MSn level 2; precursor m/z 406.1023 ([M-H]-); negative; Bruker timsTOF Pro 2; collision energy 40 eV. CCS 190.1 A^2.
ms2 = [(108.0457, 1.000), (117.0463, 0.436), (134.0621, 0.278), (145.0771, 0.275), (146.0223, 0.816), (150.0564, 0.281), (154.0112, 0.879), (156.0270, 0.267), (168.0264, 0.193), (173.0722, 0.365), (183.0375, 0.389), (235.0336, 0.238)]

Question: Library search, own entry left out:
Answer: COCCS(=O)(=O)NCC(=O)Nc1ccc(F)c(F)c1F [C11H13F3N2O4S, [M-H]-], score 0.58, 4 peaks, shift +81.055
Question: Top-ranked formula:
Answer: C19H16F3N3O4
Question: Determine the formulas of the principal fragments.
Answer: 183.0375 C8H5F2N2O-; 173.0722 C10H9N2O-; 156.0270 C7H4F2NO-; 154.0112 C7H2F2NO-; 150.0564 C8H8NO2-; 146.0223 C6H3F3N-; 145.0771 C9H9N2-; 108.0457 C6H6NO-
Question: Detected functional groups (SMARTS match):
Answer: amide, benzene ring, aryl fluoride
Question: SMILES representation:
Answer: CC(=O)N1CC(C(=O)NCC(=O)Nc2ccc(F)c(F)c2F)Oc2ccccc21
